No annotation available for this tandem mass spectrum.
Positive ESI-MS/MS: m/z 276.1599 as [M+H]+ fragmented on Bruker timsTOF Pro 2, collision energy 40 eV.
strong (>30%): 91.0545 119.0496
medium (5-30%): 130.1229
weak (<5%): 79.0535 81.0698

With [M+H]+ as the ion type, we get M = 276.1599 - 1.0073 = 275.1526.
formula_candidates=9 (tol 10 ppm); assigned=C16H21NO3; error=+1.7 ppm; rdbe=7
Observed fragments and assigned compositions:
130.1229 C7H16NO+, loss of C9H6O2
119.0496 C8H7O+, loss of C8H15NO2
91.0545 C7H7+, loss of C9H15NO3; benzyl/tropylium
81.0698 C6H9+, loss of C10H13NO3
Product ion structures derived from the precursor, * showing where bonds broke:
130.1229 *N(C)CC1CCCOC1
119.0496 *C1COc2ccccc21
Assigned: N-methyl-N-[(oxan-3-yl)methyl]-2,3-dihydro-1-benzofuran-3-carboxamide / C16H21NO3 / CN(CC1CCCOC1)C(=O)C1COc2ccccc21
